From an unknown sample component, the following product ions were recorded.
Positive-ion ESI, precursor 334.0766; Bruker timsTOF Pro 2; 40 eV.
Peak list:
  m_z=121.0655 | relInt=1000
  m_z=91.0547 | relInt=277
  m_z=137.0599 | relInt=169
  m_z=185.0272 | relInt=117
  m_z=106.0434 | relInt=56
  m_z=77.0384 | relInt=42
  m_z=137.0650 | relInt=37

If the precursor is [M+H]+, then M = 334.0766 - 1.0073 = 333.0693 Da.
Mass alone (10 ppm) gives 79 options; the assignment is C13H19NO5S2, error -3.4 ppm, RDBE 5.
Can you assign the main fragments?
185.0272 C8H9O3S+, loss of C5H11NO2S
121.0655 C8H9O+, loss of C5H11NO4S2
106.0434 C4H10OS+, loss of C9H10NO4S
91.0547 C7H7+, loss of C6H13NO5S2
77.0384 C6H5+, loss of C7H15NO5S2; phenyl
Taken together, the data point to N-[(3S)-2,2-dimethyl-1,1-dioxo-1lambda6-thietan-3-yl]-4-methoxy-2-methylbenzene-1-sulfonamide (C13H19NO5S2; COc1ccc(S(=O)(=O)NC2CS(=O)(=O)C2(C)C)c(C)c1).
